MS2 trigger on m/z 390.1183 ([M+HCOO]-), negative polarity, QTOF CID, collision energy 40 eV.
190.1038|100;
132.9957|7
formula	C16H21F2NO3S
precursor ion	C17H22F2NO5S-
fragments	190.1038 C12H13FN-
groups	amide, sulfone, benzene ring, aryl fluoride
smiles	CC(C(=O)NCC1(c2c(F)cccc2F)CCCC1)S(C)(=O)=O
name	N-{[1-(2,6-difluorophenyl)cyclopentyl]methyl}-2-methanesulfonylpropanamide
